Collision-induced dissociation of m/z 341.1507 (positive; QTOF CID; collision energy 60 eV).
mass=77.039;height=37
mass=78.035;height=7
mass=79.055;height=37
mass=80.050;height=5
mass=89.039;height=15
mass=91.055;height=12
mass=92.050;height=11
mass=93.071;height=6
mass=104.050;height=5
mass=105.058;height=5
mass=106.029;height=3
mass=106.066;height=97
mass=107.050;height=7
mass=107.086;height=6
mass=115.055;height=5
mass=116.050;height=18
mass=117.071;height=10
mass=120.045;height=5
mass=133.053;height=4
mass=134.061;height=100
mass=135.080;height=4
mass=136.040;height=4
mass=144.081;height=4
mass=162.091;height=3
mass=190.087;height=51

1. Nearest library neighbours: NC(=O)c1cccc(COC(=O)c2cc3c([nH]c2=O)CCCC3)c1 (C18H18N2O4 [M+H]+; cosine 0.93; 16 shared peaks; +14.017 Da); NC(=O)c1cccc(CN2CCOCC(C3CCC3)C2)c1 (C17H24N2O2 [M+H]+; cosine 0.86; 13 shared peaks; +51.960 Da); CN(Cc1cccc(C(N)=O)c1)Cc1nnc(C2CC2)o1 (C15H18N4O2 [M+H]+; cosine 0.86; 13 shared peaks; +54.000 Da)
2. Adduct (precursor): [M+H]+
3. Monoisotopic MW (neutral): 340.1423
4. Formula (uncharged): C19H20N2O4
5. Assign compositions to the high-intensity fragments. 190.087 C11H12NO2+, 134.061 C8H8NO+, 116.050 C8H6N+, 106.066 C7H8N+, 91.055 C7H7+, 89.039 C7H5+, 79.055 C6H7+, 77.039 C6H5+
6. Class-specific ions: 91.055 = benzyl/tropylium, 77.039 = phenyl
7. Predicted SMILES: NC(=O)c1cccc(COC(=O)c2cc3c([nH]c2=O)CCCCC3)c1
